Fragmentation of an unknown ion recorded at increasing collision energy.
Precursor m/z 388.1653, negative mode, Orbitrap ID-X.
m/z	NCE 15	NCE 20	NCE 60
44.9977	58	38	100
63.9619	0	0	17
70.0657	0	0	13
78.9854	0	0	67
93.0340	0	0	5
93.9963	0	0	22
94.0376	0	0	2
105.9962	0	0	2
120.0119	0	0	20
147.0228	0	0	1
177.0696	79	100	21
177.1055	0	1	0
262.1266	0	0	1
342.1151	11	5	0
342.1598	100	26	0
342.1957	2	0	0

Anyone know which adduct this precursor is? [M+HCOO]-
Determine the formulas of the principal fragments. 342.1598 C14H24N5O3S-, 177.0696 C6H13N2O2S-, 120.0119 C3H6NO2S-, 93.9963 CH4NO2S-, 78.9854 CH3O2S-, 70.0657 C4H8N-, 63.9619 O2S-
What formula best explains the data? C14H25N5O3S
Q: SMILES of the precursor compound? CCn1nc(C)c(NC(=O)N2CCCN(S(C)(=O)=O)CC2)c1C
